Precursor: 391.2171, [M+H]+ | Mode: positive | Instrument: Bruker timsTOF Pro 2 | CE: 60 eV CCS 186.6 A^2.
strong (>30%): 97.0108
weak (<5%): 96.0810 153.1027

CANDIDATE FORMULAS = C20H30N4O2S (+2.2 ppm), C17H34N4O2S2 (-6.4 ppm), C16H32F2O8 (+8.5 ppm), C12H31FN6O5S (+9.6 ppm); 72 CHNOPSFCl formulas within 10 ppm
FORMULA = C20H30N4O2S
PRECURSOR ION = C20H31N4O2S+
SMILES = CN1CC2C(CCCN2C(=O)NCC2CCN(Cc3cccs3)CC2)C1=O
